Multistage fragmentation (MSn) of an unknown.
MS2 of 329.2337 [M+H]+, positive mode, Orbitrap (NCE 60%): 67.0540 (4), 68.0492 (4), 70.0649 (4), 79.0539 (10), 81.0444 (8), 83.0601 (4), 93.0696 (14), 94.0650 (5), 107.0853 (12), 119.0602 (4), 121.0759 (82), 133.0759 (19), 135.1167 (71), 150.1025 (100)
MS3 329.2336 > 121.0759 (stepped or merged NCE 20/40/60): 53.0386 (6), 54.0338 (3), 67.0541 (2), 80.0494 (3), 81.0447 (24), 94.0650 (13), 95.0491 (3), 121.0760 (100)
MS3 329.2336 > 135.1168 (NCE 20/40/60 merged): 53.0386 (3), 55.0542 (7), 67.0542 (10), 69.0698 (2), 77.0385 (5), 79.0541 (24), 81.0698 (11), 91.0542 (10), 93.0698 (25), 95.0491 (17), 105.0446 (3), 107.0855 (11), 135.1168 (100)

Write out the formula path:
C19H29N4O+ -(C12H20N2O)-> C7H9N2+
C19H29N4O+ -(C9H14N4O)-> C10H15+
From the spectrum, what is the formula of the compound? C19H28N4O. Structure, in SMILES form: O=C(CN1CCCC1c1ccn[nH]1)NC1C2CC3CC(C2)CC1C3. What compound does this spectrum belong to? N-(adamantan-2-yl)-2-[2-(1H-pyrazol-5-yl)pyrrolidin-1-yl]acetamide.
